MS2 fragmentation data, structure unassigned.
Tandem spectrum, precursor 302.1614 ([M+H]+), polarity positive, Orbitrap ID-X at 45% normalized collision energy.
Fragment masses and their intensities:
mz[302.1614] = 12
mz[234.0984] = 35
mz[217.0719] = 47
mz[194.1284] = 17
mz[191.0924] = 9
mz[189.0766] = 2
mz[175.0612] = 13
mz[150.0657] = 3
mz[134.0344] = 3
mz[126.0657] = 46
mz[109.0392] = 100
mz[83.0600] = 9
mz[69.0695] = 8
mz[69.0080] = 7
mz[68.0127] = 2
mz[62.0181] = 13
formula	C15H19N5O2
smiles	Cc1cc(=O)nc(-n2ncc(C(=O)NC3CCCC3)c2C)[nH]1
